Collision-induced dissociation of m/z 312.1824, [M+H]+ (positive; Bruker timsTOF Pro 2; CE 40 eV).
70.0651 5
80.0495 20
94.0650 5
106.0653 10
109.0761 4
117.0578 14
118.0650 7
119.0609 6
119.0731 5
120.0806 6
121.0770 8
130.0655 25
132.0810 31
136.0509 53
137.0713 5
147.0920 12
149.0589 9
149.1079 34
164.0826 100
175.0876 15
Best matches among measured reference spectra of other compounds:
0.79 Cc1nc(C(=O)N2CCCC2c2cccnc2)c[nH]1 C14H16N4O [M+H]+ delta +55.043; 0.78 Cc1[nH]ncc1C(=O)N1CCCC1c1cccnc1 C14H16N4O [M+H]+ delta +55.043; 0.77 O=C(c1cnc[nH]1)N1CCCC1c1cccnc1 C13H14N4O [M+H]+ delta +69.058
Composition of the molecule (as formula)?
C17H21N5O
Which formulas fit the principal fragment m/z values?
175.0876 C10H11N2O+; 164.0826 C8H10N3O+; 149.1079 C9H13N2+; 136.0509 C6H6N3O+; 132.0810 C9H10N+; 130.0655 C9H8N+; 117.0578 C8H7N+; 80.0495 C5H6N+
Mass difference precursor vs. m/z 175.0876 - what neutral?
C7H11N3
SMILES:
Cn1cc(NC(=O)N2CCCC2c2cccnc2)c(C2CC2)n1
